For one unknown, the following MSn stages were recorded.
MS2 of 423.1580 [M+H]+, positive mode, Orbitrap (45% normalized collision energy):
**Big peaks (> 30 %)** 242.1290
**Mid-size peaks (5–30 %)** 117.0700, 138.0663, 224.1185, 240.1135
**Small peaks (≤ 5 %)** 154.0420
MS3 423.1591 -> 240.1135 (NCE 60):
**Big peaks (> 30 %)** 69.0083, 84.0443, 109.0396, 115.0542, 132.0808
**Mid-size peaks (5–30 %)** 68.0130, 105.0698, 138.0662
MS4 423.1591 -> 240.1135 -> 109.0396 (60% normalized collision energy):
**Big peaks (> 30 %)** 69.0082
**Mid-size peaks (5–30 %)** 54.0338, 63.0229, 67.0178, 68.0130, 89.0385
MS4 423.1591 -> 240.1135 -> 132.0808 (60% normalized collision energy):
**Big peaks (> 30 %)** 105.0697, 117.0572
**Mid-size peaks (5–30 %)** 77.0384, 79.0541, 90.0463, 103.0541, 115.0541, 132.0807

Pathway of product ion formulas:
C23H24ClN4O2+ -(C9H10ClNO)-> C14H14N3O+ -(C9H9N)-> C5H5N2O+
C23H24ClN4O2+ -(C9H10ClNO)-> C14H14N3O+ -(C5H4N2O)-> C9H10N+
formula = C23H23ClN4O2
smiles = n1c(C)cc(OCC(=O)Nc2ccc(C)cc2Cl)nc1N1CCc2ccccc2C1
